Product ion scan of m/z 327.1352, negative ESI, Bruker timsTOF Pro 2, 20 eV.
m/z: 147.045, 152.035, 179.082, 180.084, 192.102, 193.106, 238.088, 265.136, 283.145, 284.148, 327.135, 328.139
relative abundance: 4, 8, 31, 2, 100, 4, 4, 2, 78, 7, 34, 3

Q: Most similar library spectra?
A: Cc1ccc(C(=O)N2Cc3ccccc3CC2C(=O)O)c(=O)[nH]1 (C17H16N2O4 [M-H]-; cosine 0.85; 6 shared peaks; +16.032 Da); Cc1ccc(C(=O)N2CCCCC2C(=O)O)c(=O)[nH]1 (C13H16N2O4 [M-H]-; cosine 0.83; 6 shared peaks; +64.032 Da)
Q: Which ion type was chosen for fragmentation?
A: [M-H]-
Q: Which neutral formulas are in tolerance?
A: C18H20N2O4 (+0.5 ppm), C10H25ClN6O2S (-7.2 ppm), C13H26F2N2OS2 (-9.1 ppm); 52 CHNOPSFCl formulas within 10 ppm
Q: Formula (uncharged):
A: C18H20N2O4
Q: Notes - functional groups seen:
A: carboxylic acid, amide, benzene ring, pyridine
Q: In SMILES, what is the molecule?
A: CCN(C(=O)c1ccc(C)[nH]c1=O)C(Cc1ccccc1)C(=O)O
Q: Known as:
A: 2-[N-ethyl-1-(6-methyl-2-oxo-1,2-dihydropyridin-3-yl)formamido]-3-phenylpropanoic acid
